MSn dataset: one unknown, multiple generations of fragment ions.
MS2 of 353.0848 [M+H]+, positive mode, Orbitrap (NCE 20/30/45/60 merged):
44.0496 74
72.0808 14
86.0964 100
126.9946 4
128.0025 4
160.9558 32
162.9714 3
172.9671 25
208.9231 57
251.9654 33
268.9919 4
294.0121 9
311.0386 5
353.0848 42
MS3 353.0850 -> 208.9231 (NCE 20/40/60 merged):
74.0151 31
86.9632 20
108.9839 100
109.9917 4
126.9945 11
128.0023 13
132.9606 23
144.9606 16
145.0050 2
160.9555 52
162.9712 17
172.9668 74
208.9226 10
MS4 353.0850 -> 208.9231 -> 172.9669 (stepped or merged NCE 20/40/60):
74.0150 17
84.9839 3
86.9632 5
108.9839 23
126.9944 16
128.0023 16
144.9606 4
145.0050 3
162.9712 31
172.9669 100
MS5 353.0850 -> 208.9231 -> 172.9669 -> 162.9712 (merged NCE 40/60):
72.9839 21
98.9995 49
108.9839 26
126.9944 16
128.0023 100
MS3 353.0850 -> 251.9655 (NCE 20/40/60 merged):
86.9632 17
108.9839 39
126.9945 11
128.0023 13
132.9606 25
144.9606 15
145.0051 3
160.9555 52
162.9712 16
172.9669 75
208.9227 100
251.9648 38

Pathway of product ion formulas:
C14H23Cl2N2O2S+ -(C8H20N2)-> C6H3Cl2O2S+
C14H23Cl2N2O2S+ -(C6H15N)-> C8H8Cl2NO2S+
1. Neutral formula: C14H22Cl2N2O2S
2. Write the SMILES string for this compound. CC(C)NCCN(C(C)C)S(=O)(=O)c1ccc(Cl)cc1Cl
